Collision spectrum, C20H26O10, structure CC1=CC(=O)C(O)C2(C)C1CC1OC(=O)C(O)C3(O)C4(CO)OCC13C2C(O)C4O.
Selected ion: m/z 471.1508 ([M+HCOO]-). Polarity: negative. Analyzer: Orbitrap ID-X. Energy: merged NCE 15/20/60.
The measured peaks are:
{"peak_list": [[71.013, 6, "C3H3O2-"], [137.060, 23, "C8H9O2-"], [239.107, 6], [253.122, 7], [257.117, 8, "C16H17O3-"], [269.117, 7], [285.112, 11, "C17H17O4-"], [287.128, 11, "C17H19O4-"], [377.123, 9, "C19H21O8-"], [389.123, 9, "C20H21O8-"], [407.134, 100, "C20H23O9-"], [425.145, 13, "C20H25O10-"]]}
